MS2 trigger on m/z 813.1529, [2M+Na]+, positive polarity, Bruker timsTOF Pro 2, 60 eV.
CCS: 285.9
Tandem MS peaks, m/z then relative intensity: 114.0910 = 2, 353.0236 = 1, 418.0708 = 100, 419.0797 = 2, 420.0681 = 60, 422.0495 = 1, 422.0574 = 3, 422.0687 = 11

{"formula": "C18H19Cl2N3O3", "smiles": "CN(C)C(=O)CCCNC(=O)c1cccc(Oc2ccc(Cl)c(Cl)c2)n1", "name": "4-{[6-(3,4-dichlorophenoxy)pyridin-2-yl]formamido}-N,N-dimethylbutanamide"}
